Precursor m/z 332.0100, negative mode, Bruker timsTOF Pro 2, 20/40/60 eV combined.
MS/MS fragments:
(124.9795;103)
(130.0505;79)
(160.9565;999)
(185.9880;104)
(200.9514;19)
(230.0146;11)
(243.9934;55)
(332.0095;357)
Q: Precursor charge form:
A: [M-H]-
Q: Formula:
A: C13H13Cl2NO5
Q: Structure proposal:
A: O=C(O)C1CN(C(=O)COc2ccc(Cl)c(Cl)c2)CCO1
